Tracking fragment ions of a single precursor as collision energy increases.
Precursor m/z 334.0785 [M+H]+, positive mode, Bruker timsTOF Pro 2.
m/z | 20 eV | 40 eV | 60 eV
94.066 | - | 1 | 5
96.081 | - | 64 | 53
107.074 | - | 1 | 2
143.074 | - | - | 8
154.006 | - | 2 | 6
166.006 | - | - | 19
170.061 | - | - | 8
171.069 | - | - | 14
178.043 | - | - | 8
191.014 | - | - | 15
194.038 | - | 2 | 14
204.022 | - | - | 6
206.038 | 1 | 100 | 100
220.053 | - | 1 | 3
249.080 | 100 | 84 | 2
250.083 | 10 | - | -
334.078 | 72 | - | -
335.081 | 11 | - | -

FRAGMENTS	249.080 C13H14ClN2O+, 96.081 C6H10N+
FORMULA	C16H16ClN3OS
SMILES	Clc1ccc2oc(C3CCN(Cc4nccs4)CC3)nc2c1
NAME	5-chloro-2-{1-[(1,3-thiazol-2-yl)methyl]piperidin-4-yl}-1,3-benzoxazole
